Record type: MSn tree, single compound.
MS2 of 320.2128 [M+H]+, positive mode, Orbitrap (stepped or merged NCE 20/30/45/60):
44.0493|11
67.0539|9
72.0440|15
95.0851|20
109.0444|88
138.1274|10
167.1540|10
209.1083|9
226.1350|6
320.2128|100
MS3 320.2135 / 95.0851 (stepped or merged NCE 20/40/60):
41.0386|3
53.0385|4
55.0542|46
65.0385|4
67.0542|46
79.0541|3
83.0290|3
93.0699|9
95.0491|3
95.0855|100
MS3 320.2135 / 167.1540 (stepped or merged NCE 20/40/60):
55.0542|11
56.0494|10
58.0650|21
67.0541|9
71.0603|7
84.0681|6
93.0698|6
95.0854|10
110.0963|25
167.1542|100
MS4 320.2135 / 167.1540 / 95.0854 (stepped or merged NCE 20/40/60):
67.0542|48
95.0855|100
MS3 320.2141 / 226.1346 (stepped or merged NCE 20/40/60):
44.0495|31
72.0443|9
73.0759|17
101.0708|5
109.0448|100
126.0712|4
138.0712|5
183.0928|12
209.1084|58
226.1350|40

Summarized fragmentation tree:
C18H27FN3O+, minus C11H16FN3O gives C7H11+
C18H27FN3O+, minus C8H8FNO gives C10H19N2+, minus C3H8N2 gives C7H11+
C18H27FN3O+, minus C7H10 gives C11H17FN3O+
Q: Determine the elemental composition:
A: C18H26FN3O
Q: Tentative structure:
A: O=C(CN1CCNCC12CCCCC2)NCc1ccc(F)cc1
